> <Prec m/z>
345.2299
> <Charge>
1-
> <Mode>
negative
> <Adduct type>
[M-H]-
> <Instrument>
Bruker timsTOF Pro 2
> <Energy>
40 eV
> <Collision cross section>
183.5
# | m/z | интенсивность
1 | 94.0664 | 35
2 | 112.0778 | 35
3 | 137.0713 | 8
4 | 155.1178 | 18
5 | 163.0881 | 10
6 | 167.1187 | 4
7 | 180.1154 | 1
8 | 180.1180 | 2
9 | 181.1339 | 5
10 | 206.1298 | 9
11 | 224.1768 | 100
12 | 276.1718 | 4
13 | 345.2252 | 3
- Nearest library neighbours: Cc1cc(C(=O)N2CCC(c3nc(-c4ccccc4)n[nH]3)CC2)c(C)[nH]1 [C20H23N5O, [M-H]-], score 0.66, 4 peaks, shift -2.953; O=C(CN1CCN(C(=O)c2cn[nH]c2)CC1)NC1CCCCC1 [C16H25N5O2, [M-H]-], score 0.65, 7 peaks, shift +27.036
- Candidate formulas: C19H30N4O2 (+0.9 ppm), C9H28F2N10O2 (+2.0 ppm), C16H31FN4O3 (-2.4 ppm), C17H35N2O3P (-3.9 ppm), C18H35ClN2O2 (-4.4 ppm); 16 CHNOPSFCl formulas within 10 ppm
- Predicted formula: C19H30N4O2
- Label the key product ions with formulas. 224.1768 C12H22N3O-; 206.1298 C11H16N3O-; 181.1339 C10H17N2O-; 163.0881 C9H11N2O-; 155.1178 C8H15N2O-; 137.0713 C7H9N2O-; 112.0778 C6H10NO-; 94.0664 C6H8N-
- Substructures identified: amide, tertiary amine, piperazine
- What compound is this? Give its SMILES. Cc1cc(C)c(C(=O)N2CCN(CCNC(=O)C3CCCC3)CC2)[nH]1
